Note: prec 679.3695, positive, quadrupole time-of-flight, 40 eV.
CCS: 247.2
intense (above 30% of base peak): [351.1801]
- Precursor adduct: [2M+Na]+
- What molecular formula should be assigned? C18H24N4O2
- Total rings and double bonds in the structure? 9
